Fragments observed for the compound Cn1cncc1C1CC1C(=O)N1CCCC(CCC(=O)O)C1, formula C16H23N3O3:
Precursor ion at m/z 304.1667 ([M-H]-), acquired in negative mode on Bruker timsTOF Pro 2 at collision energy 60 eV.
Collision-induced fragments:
tall, over 30%:
81.046 [C4H5N2-] 104.038 [C6H4N2-] 105.046 [C6H5N2-] 106.054 [C6H6N2-] 119.061 [C7H7N2-] 132.032 [C7H4N2O-] 146.048 [C8H6N2O-] 147.055 [C8H7N2O-]
medium, 5 to 30%:
67.031 [C3H3N2-] 92.052 [C6H6N-] 93.046 [C5H5N2-] 121.078 [C7H9N2-]
Collision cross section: 174.2
